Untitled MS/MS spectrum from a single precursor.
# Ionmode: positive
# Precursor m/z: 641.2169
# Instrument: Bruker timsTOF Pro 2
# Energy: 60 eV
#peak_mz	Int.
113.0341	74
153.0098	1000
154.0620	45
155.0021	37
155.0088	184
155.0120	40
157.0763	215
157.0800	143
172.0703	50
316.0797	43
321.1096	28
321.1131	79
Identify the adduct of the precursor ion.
[2M+H]+
How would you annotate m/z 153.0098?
C8H6ClO+
Formula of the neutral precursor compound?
C15H17ClN4O2
Which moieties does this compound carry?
amide, benzene ring, piperidine, aryl chloride
Structure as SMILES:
c1(C(=O)N2CCCC(c3nc(=O)[nH][nH]3)C2)ccc(C)cc1Cl
Identity:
5-[1-(2-chloro-4-methylbenzoyl)piperidin-3-yl]-2,3-dihydro-1H-1,2,4-triazol-3-one
